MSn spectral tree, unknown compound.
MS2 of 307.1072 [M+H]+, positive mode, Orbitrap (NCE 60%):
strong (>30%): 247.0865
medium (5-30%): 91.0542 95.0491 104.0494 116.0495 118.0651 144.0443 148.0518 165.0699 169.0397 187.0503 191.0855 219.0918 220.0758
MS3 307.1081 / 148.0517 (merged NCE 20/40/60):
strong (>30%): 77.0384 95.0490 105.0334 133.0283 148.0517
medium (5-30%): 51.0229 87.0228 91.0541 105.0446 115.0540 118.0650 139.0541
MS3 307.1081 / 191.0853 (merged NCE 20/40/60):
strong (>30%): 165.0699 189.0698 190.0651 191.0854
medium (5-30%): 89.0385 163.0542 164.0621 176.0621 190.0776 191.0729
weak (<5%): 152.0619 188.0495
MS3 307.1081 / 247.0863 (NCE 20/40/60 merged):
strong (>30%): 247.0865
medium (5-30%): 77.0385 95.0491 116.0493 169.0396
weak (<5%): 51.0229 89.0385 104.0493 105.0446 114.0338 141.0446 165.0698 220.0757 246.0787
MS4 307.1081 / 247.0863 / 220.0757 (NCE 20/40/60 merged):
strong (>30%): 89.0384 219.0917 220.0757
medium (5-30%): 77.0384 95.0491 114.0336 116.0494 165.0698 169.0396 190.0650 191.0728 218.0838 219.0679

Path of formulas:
C18H15N2O3+, minus C2H4O2 gives C16H11N2O+, minus CHN gives C15H10NO+
formula: C18H14N2O3
smiles: COC(=O)Cn1nc(-c2ccccc2)c2oc3ccccc3c21
